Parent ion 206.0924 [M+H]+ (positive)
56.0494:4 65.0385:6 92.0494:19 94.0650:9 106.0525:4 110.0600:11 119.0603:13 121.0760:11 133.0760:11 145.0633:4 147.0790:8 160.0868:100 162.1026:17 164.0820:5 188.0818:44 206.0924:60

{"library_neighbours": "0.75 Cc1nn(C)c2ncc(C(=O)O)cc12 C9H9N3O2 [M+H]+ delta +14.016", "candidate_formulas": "C10H11N3O2 (0.0 ppm), C5H12ClN7 (+4.2 ppm)", "formula": "C10H11N3O2", "fragments": "188.0818 C10H10N3O+; 164.0820 C8H10N3O+; 162.1026 C9H12N3+; 160.0868 C9H10N3+; 147.0790 C8H9N3+; 145.0633 C8H7N3+", "smiles": "Cc1nc2c(cc1C(=O)O)c(C)nn2C", "instrument": "Orbitrap ID-X", "collision_energy": "45% (normalized)"}
